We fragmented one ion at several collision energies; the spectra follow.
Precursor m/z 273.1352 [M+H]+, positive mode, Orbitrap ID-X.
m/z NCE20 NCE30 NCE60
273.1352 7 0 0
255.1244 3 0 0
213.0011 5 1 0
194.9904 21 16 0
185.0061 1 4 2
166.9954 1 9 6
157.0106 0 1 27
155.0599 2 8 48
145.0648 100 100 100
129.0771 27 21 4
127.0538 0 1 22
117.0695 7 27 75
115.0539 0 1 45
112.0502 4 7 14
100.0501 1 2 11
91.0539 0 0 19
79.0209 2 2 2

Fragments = 145.0648 C10H9O+, 129.0771 C4H9N4O+, 127.0538 C10H7+, 117.0695 C9H9+, 115.0539 C9H7+, 112.0502 C4H6N3O+, 100.0501 C3H6N3O+, 91.0539 C7H7+
Formula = C14H16N4O2
Smiles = O=C(NCCc1n[nH]c(=O)[nH]1)C1CC1c1ccccc1
